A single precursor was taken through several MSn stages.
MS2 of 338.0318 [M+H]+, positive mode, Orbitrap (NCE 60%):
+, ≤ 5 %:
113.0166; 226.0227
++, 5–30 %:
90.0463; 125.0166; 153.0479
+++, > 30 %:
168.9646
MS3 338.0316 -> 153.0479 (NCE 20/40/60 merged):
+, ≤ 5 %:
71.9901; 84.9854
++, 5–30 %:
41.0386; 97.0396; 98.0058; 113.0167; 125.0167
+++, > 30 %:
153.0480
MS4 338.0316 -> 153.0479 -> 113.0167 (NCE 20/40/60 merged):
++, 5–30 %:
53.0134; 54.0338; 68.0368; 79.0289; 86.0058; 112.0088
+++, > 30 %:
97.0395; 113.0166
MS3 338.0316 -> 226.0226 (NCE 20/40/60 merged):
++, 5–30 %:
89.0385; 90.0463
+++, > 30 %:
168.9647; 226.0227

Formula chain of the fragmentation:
C14H17BrN3S+ -(C7H8BrN)-> C7H9N2S+ -(C3H4)-> C4H5N2S+
C14H17BrN3S+ -(C4H4N2S)-> C10H13BrN+
formula	C14H16BrN3S
smiles	Brc1ccc(CNCCCSc2ncccn2)cc1
